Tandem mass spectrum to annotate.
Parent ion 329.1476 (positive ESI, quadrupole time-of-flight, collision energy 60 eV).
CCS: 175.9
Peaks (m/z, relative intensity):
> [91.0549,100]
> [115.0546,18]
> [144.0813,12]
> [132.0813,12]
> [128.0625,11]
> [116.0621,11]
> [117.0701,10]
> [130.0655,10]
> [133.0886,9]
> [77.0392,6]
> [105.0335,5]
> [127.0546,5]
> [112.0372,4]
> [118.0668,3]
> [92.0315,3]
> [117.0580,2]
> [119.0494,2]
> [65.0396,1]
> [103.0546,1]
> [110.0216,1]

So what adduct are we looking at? [M+H]+. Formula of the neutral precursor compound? C16H19F3N2O2. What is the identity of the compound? 3-[(2-phenyloxolan-3-yl)amino]-1-(2,2,2-trifluoroethyl)pyrrolidin-2-one. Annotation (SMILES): c1cccc(C2OCCC2NC2CCN(CC(F)(F)F)C2=O)c1.
